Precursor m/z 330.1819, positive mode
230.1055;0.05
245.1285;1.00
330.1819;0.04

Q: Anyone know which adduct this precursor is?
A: [M+H]+
Q: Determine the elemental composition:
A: C18H23N3O3
Q: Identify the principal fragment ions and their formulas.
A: 245.1285 C14H17N2O2+; 230.1055 C13H14N2O2+
Q: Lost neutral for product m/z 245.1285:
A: C4H7NO
Q: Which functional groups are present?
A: methoxy; urea; benzene ring; pyridine
Q: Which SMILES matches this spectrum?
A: COc1cc(OC)c2nc(C)c3c(c2c1)CN(C(=O)NC(C)C)C3
Q: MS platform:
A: Orbitrap ID-X
Q: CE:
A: NCE 30%
